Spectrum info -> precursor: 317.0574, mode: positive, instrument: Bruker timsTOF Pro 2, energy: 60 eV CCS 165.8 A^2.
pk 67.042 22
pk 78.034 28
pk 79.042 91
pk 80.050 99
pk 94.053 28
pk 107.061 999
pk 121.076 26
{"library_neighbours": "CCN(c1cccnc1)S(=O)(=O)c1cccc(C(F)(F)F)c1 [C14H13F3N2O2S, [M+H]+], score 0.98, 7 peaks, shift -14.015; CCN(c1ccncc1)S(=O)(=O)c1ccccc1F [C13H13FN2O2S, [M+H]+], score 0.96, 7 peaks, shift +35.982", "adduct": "[M+H]+", "neutral_mass": "316.0493", "candidate_formulas": "C10H12F4N2O3S (-1.1 ppm), C9H13N6O3PS (-2.0 ppm), C13H11F3N2O2S (+2.5 ppm), C9H10FN6O4P (+5.1 ppm), C10H18ClO7P (+7.1 ppm); 82 CHNOPSFCl formulas within 10 ppm", "formula": "C13H11F3N2O2S", "smiles": "CCN(c1ccncc1)S(=O)(=O)c1cc(F)c(F)c(F)c1"}
